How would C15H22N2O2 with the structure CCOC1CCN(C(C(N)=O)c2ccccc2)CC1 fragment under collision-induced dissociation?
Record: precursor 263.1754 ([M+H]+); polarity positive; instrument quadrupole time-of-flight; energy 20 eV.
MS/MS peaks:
- 84.082;27 = C5H10N+
- 106.066;106 = C7H8N+
- 130.124;60 = C7H16NO+
- 134.061;165 = C8H8NO+
- 160.113;109 = C11H14N+
- 163.088;49 = C9H11N2O+
- 172.113;118 = C12H14N+
- 217.134;592 = C13H17N2O+
- 218.154;840 = C14H20NO+
- 263.176;1000 = C15H23N2O2+
